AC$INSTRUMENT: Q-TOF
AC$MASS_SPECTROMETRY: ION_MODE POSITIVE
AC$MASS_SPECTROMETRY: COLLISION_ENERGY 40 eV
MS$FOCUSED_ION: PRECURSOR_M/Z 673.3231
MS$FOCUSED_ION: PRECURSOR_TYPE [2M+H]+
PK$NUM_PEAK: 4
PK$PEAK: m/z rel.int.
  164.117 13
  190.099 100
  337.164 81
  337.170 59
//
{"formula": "C19H20N4O2", "fragments": "190.099 C10H12N3O+, 164.117 C9H14N3+", "smiles": "O=C(NCc1cc2ccccc2o1)NC1CCN(c2ccccn2)C1"}
